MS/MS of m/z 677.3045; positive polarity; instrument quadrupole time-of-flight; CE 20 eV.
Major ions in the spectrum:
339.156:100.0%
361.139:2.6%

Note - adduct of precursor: [2M+H]+
Identify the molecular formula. C14H24F2N2O3S
Elemental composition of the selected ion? C28H49F4N4O6S2+
